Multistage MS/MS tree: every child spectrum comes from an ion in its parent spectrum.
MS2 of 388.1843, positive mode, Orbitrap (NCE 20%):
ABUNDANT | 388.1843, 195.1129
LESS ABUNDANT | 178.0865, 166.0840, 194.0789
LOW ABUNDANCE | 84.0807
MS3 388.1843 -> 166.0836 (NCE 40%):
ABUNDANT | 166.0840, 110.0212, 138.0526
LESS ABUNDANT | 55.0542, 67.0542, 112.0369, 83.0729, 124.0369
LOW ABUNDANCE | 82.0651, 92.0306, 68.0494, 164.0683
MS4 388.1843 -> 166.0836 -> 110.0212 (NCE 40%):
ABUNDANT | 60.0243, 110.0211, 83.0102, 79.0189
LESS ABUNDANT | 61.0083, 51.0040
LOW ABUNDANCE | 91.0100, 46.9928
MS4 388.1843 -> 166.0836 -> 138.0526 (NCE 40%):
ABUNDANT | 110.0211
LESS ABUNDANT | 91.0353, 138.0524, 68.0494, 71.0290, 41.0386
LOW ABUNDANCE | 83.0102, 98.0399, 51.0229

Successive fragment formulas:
C18H25F3N3O3+ -(C11H14N2O3)-> C7H11F3N+ -(C4H8)-> C3H3F3N+
C18H25F3N3O3+ -(C11H14N2O3)-> C7H11F3N+ -(C2H4)-> C5H7F3N+
Adduct	[M+H]+
Formula	C18H24F3N3O3
Smiles	O=C(NC1CCN(C(=O)c2ccoc2)CC1)C1CCCN(CC(F)(F)F)C1
